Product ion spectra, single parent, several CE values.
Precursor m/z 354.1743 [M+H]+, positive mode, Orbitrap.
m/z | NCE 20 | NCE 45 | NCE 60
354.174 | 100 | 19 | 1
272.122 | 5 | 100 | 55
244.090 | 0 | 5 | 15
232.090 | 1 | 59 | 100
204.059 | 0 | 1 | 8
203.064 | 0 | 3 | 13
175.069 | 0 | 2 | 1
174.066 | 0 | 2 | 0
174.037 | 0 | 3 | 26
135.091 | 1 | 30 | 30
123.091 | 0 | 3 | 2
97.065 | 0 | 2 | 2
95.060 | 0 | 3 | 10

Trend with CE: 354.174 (C19H24N5S+) dominant early, 232.090 (C12H14N3S+) dominant late.
Which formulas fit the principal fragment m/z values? 272.122 C15H18N3S+, 244.090 C13H14N3S+, 232.090 C12H14N3S+, 203.064 C11H11N2S+, 174.037 C10H8NS+, 135.091 C8H11N2+, 95.060 C5H7N2+. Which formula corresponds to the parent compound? C19H23N5S. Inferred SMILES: Cc1cnn(CC2CN(c3nc(C)nc4sc5c(c34)CCCC5)C2)c1.
